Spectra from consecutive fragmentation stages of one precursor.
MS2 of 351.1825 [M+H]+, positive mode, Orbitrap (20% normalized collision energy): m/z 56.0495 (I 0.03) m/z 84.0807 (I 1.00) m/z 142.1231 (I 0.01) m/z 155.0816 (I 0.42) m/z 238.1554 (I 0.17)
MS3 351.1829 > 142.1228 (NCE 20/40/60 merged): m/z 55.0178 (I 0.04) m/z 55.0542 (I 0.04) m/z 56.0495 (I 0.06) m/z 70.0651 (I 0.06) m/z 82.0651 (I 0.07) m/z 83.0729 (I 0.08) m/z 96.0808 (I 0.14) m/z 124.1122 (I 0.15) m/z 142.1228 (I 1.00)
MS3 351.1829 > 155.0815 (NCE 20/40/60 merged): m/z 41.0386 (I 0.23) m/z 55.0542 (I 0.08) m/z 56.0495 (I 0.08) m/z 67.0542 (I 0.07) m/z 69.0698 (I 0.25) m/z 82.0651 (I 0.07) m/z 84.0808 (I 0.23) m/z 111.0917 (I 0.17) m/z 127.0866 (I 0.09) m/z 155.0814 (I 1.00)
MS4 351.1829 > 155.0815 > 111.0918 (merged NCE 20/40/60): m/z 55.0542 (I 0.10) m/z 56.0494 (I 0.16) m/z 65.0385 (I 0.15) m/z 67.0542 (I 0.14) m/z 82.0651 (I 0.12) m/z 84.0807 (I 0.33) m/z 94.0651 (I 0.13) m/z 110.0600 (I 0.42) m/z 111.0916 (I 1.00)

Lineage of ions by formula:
C17H24FN4O3+ -(C10H13FN2O)-> C7H11N2O2+ -(CO2)-> C6H11N2+
Formula: C17H23FN4O3
Smiles: O=C1NCCCCC1NC(=O)N1CCC(Oc2ncccc2F)CC1
